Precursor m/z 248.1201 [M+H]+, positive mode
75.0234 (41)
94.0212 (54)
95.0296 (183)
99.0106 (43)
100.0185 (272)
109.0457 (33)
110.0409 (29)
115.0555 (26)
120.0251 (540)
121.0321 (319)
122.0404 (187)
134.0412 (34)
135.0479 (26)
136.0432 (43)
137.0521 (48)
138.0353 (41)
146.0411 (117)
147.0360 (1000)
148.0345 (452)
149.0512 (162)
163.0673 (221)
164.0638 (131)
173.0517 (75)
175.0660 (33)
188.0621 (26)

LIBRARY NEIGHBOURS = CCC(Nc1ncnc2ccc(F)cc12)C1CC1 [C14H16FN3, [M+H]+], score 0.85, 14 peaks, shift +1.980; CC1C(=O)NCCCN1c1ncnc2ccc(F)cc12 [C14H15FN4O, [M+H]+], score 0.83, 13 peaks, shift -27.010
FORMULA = C13H14FN3O
GROUPS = methoxy; benzene ring; pyrimidine; aryl fluoride
SMILES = COC1(C)CC1Nc1ncnc2ccc(F)cc12
INSTRUMENT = Bruker timsTOF Pro 2
COLLISION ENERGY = 60 eV
